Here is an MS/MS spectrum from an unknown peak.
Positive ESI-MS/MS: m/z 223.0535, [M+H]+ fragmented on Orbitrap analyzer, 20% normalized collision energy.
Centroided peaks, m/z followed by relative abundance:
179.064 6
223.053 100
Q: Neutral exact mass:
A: 222.0463
Q: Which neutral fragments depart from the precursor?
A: CO2 (carbon dioxide) to 179.064
Q: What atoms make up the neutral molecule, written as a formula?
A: C10H10N2O2S
Q: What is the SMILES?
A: c1(C(=O)O)sc(-n2cccc2)nc1CC
